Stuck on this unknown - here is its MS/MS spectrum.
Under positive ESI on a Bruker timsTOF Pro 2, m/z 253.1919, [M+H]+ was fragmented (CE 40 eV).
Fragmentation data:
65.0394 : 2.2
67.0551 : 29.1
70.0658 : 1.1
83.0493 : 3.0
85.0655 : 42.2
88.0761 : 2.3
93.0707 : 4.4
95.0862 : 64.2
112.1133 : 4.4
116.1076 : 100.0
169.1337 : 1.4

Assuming [M+H]+, subtracting the adduct gives 253.1919 - 1.0073 = 252.1846 Da for the neutral.
Searched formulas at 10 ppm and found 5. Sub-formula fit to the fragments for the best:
C7H24N8S +0.6 ppm, 42%
C11H25FN2O3 -1.2 ppm, 43%
C14H24N2O2 +3.4 ppm, 100%
C9H25ClN6 +6.7 ppm, 40%
C7H21FN8O +9.5 ppm, 62%
Highest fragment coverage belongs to C14H24N2O2, which deviates by +3.4 ppm and has RDBE 4.
Going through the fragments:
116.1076 C6H14NO+, loss of C8H11NO
112.1133 C7H14N+, loss of C7H11NO2
95.0862 C7H11+, loss of C7H14N2O2
85.0655 C5H9O+, loss of C9H16N2O
67.0551 C5H7+, loss of C9H18N2O2
Q: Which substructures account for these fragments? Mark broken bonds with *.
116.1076 *N(C)C1CCOCC1
112.1133 *NC12CCC(CC1)C2
95.0862 *C12CCC(CC1)C2
85.0655 *C1CCOCC1
Spectrum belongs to 3-{bicyclo[2.2.1]heptan-1-yl}-1-methyl-1-(oxan-4-yl)urea (C14H24N2O2); structure given as O=C(NC12CCC(CC1)C2)N(C)C1CCOCC1.
